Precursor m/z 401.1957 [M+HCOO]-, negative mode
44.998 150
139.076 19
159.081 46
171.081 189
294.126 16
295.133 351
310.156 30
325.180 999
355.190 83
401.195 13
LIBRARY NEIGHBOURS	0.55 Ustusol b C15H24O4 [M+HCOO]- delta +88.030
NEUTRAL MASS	356.1988
FORMULA	C22H28O4
GROUPS	ketone; alcohol; steroid-type tetracycle
NAME	vamorolone
SMILES	CC1CC2C3CCC4=CC(=O)C=CC4(C)C3=CCC2(C)C1(O)C(=O)CO
INSTRUMENT	Orbitrap ID-X
COLLISION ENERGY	stepped or merged NCE 15/20/60
